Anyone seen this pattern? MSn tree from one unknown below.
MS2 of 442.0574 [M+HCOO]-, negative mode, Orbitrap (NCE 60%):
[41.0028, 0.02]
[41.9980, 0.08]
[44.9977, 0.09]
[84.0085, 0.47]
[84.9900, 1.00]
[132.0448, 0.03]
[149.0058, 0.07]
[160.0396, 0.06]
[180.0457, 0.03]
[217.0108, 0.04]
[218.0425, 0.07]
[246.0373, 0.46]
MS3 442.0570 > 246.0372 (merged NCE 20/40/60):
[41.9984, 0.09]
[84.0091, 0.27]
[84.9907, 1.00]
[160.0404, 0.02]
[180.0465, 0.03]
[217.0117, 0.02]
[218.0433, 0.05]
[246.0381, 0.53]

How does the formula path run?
C19H15F3NO6S- -(C6H9FO4S)-> C13H6F2NO2-
formula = C18H14F3NO4S
smiles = O=C(NCC(O)c1ccc(-c2cccs2)o1)c1ccc(OC(F)(F)F)cc1
